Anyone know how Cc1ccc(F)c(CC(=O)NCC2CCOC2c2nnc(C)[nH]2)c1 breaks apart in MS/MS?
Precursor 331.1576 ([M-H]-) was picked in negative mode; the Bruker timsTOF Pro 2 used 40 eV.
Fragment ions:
{"peak_list": [[96.056, 10], [122.073, 8], [123.061, 6], [135.080, 2], [151.099, 7], [181.109, 100]]}
